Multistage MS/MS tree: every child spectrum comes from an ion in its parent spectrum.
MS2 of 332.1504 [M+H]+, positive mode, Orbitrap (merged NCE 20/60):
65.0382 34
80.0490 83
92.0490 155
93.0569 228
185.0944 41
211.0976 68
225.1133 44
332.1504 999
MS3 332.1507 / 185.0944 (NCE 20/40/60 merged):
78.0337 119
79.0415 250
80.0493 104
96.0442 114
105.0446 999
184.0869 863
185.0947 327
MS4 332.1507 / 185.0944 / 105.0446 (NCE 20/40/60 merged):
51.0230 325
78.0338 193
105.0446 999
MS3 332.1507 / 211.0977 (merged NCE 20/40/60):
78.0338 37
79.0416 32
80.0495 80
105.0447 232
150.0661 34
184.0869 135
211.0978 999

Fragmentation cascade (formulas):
C19H18N5O+, minus C8H7N2O gives C11H11N3+, minus C5H6N gives C6H5N2+
C19H18N5O+, minus C7H7NO gives C12H11N4+
Formula: C19H17N5O
Smiles: Cc1nc(-c2cccnc2)nc2c1CCC(=O)N2Cc1ccncc1
Name: 4-METHYL-2-(PYRIDIN-3-YL)-8-[(PYRIDIN-4-YL)METHYL]-5H,6H,7H,8H-PYRIDO[2,3-D]PYRIMIDIN-7-ONE
